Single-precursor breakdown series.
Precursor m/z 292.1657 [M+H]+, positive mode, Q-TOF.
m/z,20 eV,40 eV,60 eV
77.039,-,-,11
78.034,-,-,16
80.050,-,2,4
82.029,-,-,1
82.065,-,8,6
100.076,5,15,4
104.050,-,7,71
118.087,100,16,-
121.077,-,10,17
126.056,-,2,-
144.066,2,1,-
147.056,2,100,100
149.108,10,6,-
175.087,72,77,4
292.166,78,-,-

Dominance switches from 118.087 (C5H12NO2+) to 147.056 (C8H7N2O+) across the collision energy range.
Fragments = 175.087 C10H11N2O+, 147.056 C8H7N2O+, 121.077 C7H9N2+, 118.087 C5H12NO2+, 104.050 C7H6N+, 100.076 C5H10NO+, 78.034 C5H4N+
Formula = C15H21N3O3
Smiles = O=C(Nc1ccc(C2CCC2)cn1)N1CC(O)CC1CO
Name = (2S,4S)-N-(5-cyclobutylpyridin-2-yl)-4-hydroxy-2-(hydroxymethyl)pyrrolidine-1-carboxamide
